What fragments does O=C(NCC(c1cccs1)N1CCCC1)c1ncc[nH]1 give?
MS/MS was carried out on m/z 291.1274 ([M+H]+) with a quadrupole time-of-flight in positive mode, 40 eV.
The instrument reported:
s >30%: 126.0380 [C6H8NS+]
m 5-30%: 93.0580 [C6H7N+] 95.0248 [C4H3N2O+] 97.0111 [C5H5S+] 99.0270 [C5H7S+] 152.0174 [C7H6NOS+] 164.0412 [C8H8N2S+] 202.0441 [C10H8N3S+]
w <5%: 109.0116 [C6H5S+] 134.0065 [C7H4NS+] 148.0221 [C8H6NS+] 175.0334 [C9H7N2S+] 177.0485 [C9H9N2S+] 220.0547 [C10H10N3OS+]
